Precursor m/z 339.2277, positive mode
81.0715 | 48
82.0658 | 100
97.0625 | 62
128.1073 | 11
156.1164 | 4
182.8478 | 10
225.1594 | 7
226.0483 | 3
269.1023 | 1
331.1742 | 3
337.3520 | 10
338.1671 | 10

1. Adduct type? [M+H]+
2. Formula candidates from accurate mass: C18H30N2O4 (-0.4 ppm), C17H33F2O2P (+5.3 ppm), C21H32ClF (+8.2 ppm); 23 CHNOPSFCl formulas within 10 ppm
3. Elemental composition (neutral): C18H30N2O4
4. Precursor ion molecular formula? C18H31N2O4+
5. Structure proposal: O=C(C1CCOCC1)N1CCOC2(CN(CC3CCOCC3)C2)C1
6. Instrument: Bruker timsTOF Pro 2
7. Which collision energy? 40 eV
8. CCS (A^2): 205.2
